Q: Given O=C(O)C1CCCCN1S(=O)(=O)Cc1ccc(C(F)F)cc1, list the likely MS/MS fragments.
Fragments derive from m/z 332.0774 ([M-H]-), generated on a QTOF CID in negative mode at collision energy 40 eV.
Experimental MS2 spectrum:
intense: [128.072]
moderate: [121.046, 141.053, 165.035, 232.114, 268.080]
faint: [101.040, 136.032]
